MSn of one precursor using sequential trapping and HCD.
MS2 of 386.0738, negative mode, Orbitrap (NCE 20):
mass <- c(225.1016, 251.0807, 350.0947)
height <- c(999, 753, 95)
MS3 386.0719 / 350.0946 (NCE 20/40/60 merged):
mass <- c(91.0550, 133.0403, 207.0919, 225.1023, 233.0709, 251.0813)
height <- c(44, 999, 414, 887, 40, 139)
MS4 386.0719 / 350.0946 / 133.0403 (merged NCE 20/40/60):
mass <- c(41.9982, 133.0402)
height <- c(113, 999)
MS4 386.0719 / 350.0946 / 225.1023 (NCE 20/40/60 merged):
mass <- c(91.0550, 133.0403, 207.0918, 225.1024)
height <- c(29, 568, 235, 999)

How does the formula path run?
C19H17ClN3O2S-, minus ClH gives C19H16N3O2S-, minus C12H11NOS gives C7H5N2O-
C19H17ClN3O2S-, minus ClH gives C19H16N3O2S-, minus C5H3NOS gives C14H13N2O-
1. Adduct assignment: [M+Cl]-
2. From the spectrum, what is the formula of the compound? C19H17N3O2S
3. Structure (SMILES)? Cc1ccccc1C(=O)Nc1ccccc1NC(=O)Nc1cccs1
